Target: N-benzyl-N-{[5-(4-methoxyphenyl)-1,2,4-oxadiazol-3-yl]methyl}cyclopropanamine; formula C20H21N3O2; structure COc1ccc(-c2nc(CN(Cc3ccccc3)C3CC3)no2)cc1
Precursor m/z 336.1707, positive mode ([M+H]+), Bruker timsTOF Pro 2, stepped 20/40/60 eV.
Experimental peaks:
# big peaks [over 30%]
91.055 / 160.113
# mid-size peaks [5 to 30%]
135.045
# small peaks [up to 5%]
336.171
CCS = 183.0
